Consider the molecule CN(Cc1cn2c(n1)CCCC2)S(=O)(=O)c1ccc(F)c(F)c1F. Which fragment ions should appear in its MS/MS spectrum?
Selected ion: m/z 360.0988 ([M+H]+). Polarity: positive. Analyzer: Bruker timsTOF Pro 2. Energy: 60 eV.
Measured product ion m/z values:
strong (>30%): 135.0921 [C8H11N2+]
medium (5-30%): 120.0685 [C7H8N2+] 107.0606 [C6H7N2+] 94.0529 [C5H6N2+] 118.0654 [C8H8N+]
weak (<5%): 108.0811 93.0575 [C6H7N+] 80.0495
Ion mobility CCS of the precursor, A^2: 177.7
